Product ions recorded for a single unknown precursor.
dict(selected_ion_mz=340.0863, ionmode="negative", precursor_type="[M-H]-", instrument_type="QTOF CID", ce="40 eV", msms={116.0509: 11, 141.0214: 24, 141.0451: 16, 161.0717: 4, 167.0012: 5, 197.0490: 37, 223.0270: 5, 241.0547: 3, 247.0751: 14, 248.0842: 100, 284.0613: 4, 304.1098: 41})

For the [M-H]- case the neutral comes to 340.0863 + 1.0073 = 341.0936 Da.
At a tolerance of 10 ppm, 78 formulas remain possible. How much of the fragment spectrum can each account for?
C11H16ClN9S -0.6 ppm, 100%
C18H16ClN3O2 +1.4 ppm, 100%
C13H17Cl2N7 +3.9 ppm, 100%
C8H17ClFN9OS -4.0 ppm, 100%
Coverage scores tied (C18H16ClN3O2, C13H17Cl2N7); formula set to C18H16ClN3O2 (+1.4 ppm, RDBE 12).
My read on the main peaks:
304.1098 C18H14N3O2-, loss of hydrogen chloride (ClH)
197.0490 C9H10ClN2O-, loss of C9H5NO
141.0451 C9H5N2-, loss of C9H10ClNO2
141.0214 C6H6ClN2-, loss of C12H9NO2
116.0509 C8H6N-, loss of C10H9ClN2O2
Pieces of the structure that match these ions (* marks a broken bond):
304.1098 *c1ccc(NC(=O)CC)cc1NC(=O)c1cccc2cc[nH]c12
197.0490 *Nc1cc(NC(=O)CC)ccc1Cl
141.0214 *Nc1ccc(Cl)c(N*)c1
116.0509 *c1cccc2cc[nH]c12
Conclusion: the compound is O=C(CC)Nc1ccc(Cl)c(NC(=O)c2cccc3cc[nH]c23)c1, formula C18H16ClN3O2.
Alternative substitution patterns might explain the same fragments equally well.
